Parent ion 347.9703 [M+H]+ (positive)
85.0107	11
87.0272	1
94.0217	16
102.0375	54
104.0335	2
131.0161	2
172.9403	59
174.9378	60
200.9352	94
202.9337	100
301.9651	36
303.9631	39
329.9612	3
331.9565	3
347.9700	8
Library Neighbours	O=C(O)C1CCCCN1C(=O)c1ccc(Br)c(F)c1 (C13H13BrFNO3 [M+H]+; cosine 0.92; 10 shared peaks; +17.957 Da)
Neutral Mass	346.9627
Formula	C12H11BrFNO3S
Fragments	301.9651 C11H10BrFNOS+; 200.9352 C7H3BrFO+; 172.9403 C6H3BrF+; 102.0375 C4H8NS+; 94.0217 C6H3F+
Smiles	O=C(NC1(C(=O)O)CCSC1)c1cc(F)cc(Br)c1
Instrument	Bruker timsTOF Pro 2
Collision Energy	20/40/60 eV combined
Ccs	165.8
